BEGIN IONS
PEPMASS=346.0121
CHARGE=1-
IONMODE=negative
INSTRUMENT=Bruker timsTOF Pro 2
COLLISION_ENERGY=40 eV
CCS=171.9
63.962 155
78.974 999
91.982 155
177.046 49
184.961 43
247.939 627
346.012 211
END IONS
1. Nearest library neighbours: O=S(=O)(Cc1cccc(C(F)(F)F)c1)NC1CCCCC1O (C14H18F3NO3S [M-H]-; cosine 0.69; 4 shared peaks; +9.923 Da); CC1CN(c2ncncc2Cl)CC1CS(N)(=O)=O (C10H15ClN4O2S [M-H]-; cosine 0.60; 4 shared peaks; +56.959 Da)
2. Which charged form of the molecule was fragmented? [M-H]-
3. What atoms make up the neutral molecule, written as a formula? C13H18BrNO3S
4. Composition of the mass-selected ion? C13H17BrNO3S-
5. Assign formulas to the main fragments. 247.939 C7H7BrNO2S-; 177.046 C6H11NO3S-; 91.982 CH2NO2S-; 78.974 HNO2S-; 63.962 O2S-
6. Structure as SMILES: O=S(=O)(Cc1ccc(Br)cc1)NCC1CCCC1O
